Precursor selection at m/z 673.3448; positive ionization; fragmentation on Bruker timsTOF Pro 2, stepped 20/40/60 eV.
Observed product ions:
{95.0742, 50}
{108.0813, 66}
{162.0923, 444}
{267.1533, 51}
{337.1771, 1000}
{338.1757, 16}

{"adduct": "[2M+H]+", "neutral_mass": "336.1699", "formula": "C18H20N6O", "fragments": "337.1771 C18H21N6O+; 162.0923 C10H12NO+; 108.0813 C7H10N+", "smiles": "Cc1cc(C(=O)Nc2ccc(Cc3nnn[nH]3)cc2)c(C)n1C1CC1", "name": "1-cyclopropyl-2,5-dimethyl-N-{4-[(1H-1,2,3,4-tetrazol-5-yl)methyl]phenyl}-1H-pyrrole-3-carboxamide"}
